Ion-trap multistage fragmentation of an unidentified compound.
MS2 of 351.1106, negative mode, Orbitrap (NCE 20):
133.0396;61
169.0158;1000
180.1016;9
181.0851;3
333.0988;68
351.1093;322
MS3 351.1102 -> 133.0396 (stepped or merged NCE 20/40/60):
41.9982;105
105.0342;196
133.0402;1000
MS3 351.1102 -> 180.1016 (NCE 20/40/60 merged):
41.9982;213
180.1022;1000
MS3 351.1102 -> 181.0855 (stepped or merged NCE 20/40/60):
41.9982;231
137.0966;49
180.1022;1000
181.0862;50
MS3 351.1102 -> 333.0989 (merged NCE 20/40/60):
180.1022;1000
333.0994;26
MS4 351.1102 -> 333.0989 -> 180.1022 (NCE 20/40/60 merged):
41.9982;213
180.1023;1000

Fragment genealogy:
C17H20ClN2O4- -(C7H6ClNO2)-> C10H14NO2-
C17H20ClN2O4- -(H2O)-> C17H18ClN2O3- -(C7H4ClNO)-> C10H14NO2-
1. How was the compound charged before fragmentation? [M-H]-
2. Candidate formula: C17H21ClN2O4
3. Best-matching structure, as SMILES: CC1(C(=O)O)CCC(C(=O)NNC(=O)c2ccccc2Cl)C1(C)C
4. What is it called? 3-{[2-(2-chlorobenzoyl)hydrazino]carbonyl}-1,2,2-trimethylcyclopentanecarboxylic acid
